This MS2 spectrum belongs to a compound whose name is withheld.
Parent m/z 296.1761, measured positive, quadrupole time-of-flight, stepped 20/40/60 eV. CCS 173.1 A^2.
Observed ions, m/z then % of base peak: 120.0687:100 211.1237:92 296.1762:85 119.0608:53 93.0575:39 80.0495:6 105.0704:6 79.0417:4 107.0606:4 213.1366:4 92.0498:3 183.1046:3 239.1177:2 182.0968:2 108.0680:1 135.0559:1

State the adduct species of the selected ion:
[M+H]+
Which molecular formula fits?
C18H21N3O
Structural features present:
urea; benzene ring; pyridine
In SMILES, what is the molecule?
C=CCNC(=O)N(CCc1ccccc1)Cc1ccncc1
